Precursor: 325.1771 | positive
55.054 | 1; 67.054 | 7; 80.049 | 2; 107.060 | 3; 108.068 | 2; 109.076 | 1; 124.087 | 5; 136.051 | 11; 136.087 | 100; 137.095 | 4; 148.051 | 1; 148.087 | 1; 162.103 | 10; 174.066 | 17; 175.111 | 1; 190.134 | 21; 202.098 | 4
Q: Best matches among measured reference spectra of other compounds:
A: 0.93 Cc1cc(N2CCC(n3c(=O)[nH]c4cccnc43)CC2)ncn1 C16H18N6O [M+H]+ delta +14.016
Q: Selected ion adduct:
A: [M+H]+
Q: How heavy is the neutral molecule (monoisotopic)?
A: 324.1699
Q: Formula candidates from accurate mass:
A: C17H20N6O (-0.1 ppm), C19H23F3O (-0.9 ppm), C14H29O6P (-1.1 ppm), C16H33ClS2 (-4.3 ppm), C14H26F2N2O2S (+4.7 ppm); 19 CHNOPSFCl formulas within 5 ppm
Q: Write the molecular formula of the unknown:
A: C17H20N6O
Q: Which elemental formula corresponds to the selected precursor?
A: C17H21N6O+
Q: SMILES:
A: CCc1cc(N2CCC(n3c(=O)[nH]c4cccnc43)CC2)ncn1
Q: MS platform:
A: Orbitrap ID-X
Q: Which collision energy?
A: NCE 60
